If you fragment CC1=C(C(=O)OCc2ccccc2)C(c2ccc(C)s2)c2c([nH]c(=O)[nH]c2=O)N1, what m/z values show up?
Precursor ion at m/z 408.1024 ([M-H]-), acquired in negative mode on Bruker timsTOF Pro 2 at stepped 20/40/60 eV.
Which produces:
>30%:
408.103,310.085,175.039
5-30%:
97.012,300.046,174.031
<5%:
365.097,132.033,267.077,285.023
Collision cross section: 195.0
